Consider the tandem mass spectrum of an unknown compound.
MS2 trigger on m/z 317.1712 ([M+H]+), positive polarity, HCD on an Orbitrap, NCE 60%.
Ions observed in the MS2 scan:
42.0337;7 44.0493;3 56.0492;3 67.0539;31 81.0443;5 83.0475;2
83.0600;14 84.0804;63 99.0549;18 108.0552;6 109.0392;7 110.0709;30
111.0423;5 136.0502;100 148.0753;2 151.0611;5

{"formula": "C15H20N6O2", "rdbe": "9", "smiles": "Cc1ncc(NC(=O)NC2CCCC2Oc2cnn(C)c2)cn1"}
